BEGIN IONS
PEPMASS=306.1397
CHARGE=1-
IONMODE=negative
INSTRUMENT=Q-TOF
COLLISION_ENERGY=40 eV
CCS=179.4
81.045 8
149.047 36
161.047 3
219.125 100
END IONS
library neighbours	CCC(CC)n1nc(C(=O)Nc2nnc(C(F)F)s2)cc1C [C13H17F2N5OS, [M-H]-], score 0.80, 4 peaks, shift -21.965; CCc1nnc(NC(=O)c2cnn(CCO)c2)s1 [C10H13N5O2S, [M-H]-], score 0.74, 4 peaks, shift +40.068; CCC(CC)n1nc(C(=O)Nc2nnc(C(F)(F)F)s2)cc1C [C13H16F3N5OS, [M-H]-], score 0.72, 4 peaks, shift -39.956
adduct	[M-H]-
formula	C14H21N5OS
fragments	81.045 C4H5N2-
smiles	CCc1nnc(NC(=O)c2cc(C)n(C(CC)CC)n2)s1
